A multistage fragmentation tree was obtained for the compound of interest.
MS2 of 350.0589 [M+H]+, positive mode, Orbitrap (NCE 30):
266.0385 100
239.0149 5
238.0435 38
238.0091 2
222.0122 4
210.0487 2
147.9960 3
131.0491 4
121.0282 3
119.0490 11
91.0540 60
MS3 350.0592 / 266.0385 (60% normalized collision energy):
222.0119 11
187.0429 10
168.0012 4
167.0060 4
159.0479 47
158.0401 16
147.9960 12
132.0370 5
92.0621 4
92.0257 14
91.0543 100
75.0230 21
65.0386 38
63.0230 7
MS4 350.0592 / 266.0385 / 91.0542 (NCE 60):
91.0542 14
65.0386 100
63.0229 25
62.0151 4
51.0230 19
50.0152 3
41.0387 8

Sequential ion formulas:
C17H14ClFNO4+, minus C4H4O2 gives C13H10ClFNO2+, minus C6H3ClFNO2 gives C7H7+
Suggest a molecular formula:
C17H13ClFNO4
How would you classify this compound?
2-phenoxypropionic acid esters
Identify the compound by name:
Clodinafop-Propargyl
Canonical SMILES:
C#CCOC(=O)C(C)Oc1ccc(Oc2ncc(Cl)cc2F)cc1
